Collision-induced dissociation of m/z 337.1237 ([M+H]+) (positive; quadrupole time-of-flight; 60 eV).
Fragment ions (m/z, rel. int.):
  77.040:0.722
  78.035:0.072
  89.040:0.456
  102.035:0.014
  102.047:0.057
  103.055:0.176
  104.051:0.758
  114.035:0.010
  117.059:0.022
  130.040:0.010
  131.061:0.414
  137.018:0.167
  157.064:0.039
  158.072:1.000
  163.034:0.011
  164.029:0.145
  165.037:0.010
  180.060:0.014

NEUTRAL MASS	336.1157
PRECURSOR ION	C17H17N6S+
FRAGMENTS	158.072 C9H8N3+; 137.018 C6H5N2S+; 104.051 C7H6N+; 89.040 C7H5+; 77.040 C6H5+
DIAGNOSTIC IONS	77.040 = phenyl
FORMULA	C17H16N6S
RDBE	13
GROUPS	benzene ring, thiophene, pyrimidine
SMILES	CCc1cc2c(NCc3cccc(-n4cncn4)c3)ncnc2s1
